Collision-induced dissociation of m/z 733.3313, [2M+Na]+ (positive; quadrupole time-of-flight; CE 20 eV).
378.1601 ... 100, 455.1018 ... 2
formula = C17H23F2N3O3
rdbe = 7
